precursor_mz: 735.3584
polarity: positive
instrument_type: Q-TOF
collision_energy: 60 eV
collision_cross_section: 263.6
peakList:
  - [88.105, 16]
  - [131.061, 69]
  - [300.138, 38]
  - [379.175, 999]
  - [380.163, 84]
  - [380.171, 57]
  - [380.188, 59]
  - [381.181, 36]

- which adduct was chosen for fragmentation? [2M+Na]+
- MolecularFormula: C19H24N4O3
- Which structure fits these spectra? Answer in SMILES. CN(Cc1ccco1)C(=O)C1CCC(=O)N(C2CC2)C1c1nccn1C
